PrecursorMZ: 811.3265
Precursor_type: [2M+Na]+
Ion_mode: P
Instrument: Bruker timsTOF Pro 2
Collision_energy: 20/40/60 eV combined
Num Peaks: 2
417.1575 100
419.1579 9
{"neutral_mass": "394.1675", "formula": "C18H26N4O4S", "precursor_ion": "C36H52N8NaO8S2+"}
